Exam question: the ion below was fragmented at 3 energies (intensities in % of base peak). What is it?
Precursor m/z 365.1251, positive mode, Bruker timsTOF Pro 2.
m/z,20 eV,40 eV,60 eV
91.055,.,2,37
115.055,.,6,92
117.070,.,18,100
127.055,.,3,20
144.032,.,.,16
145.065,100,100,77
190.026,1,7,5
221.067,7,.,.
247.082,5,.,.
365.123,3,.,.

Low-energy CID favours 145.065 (C10H9O+), whereas high-energy CID favours 117.070 (C9H9+).
{"adduct": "[M+H]+", "formula": "C19H16N4O4", "smiles": "CC(c1cc2ccccc2o1)N(C)C(=O)c1n[nH]c2ccc([N+](=O)[O-])cc12"}
